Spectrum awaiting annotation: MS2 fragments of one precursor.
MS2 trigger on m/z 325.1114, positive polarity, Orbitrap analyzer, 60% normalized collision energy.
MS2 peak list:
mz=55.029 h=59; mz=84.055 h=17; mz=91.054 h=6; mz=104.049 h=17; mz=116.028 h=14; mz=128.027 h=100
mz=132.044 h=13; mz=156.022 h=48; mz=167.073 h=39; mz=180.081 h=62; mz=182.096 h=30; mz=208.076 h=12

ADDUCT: [M+H]+
FORMULA: C17H16N4OS
SMILES: Cn1cnnc1SCC(=O)N(c1ccccc1)c1ccccc1
